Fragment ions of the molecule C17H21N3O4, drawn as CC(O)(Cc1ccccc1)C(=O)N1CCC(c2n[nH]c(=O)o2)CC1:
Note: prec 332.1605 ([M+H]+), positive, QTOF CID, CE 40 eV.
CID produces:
# +++ (> 30 %)
117.0700; 125.0713; 135.0808; 152.0825; 153.0664; 168.0770; 170.0928; 196.0720
